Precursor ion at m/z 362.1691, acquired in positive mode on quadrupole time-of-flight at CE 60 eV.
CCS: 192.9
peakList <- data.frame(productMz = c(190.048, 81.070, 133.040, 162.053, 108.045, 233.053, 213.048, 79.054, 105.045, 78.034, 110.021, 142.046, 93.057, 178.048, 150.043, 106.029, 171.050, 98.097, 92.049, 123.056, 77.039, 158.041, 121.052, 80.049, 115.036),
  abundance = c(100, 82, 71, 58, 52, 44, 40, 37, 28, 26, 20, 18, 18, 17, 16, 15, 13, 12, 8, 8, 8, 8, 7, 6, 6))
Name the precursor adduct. [M+H]+. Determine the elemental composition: C16H22F3N3O3. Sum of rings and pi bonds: 6. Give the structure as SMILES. COC1CCC(NC(=O)NCc2ccc(OCC(F)(F)F)nc2)CC1.
